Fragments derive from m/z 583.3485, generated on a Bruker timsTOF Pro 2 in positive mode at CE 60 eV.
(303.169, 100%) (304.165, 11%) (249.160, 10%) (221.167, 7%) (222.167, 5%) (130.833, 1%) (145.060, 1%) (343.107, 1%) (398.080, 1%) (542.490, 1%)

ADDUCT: [2M+Na]+
NEUTRAL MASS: 280.1787
FORMULA: C15H24N2O3
FRAGMENTS: 303.169 C15H24N2NaO3+; 249.160 C14H21N2O2+
SMILES: COC(=O)C1(CNC(=O)NC2CC=CC2)CCCCC1
NAME: methyl 1-({[(cyclopent-3-en-1-yl)carbamoyl]amino}methyl)cyclohexane-1-carboxylate
